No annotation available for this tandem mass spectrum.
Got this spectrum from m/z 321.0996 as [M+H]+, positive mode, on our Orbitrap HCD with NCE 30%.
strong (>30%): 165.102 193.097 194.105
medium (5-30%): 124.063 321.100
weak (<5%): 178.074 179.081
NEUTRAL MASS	320.0928
PRECURSOR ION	C16H18ClN2O3+
FRAGMENTS	194.105 C10H14N2O2+; 193.097 C10H13N2O2+; 165.102 C9H13N2O+; 124.063 C6H8N2O+
FORMULA	C16H17ClN2O3
RDBE	9
GROUPS	amide; methoxy; benzene ring; pyridine; aryl chloride
SMILES	COc1ccc(NC(=O)C(C)(C)Oc2ccc(Cl)cc2)cn1
